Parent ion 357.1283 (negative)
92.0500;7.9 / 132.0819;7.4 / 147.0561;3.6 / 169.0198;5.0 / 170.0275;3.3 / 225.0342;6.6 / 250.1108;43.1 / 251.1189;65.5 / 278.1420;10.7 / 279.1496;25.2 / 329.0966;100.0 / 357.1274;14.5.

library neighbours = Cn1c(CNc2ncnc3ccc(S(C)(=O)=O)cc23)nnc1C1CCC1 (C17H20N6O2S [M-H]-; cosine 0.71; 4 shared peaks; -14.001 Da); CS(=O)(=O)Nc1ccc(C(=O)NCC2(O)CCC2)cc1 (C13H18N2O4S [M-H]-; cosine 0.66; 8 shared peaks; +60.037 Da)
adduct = [M-H]-
formula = C19H22N2O3S
groups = amide, aniline nitrogen, sulfonamide, benzene ring
smiles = CS(=O)(=O)Nc1ccc(C(=O)NCC2(c3ccccc3)CCC2)cc1
instrument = Bruker timsTOF Pro 2
collision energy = 40 eV
ccs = 196.9
